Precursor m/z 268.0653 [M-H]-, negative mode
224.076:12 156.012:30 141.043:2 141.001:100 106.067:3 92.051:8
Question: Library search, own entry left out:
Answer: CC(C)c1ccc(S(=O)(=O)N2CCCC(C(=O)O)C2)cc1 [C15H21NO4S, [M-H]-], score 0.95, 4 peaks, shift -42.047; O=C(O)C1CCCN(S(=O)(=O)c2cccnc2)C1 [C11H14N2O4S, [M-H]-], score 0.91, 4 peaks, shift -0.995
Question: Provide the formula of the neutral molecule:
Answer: C12H15NO4S
Question: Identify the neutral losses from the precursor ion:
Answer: CO2 (carbon dioxide) to 224.076
Question: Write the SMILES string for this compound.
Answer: O=C(O)C1CCCN(S(=O)(=O)c2ccccc2)C1
Question: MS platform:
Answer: Bruker timsTOF Pro 2
Question: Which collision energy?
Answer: 40 eV
Question: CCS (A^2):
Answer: 168.2
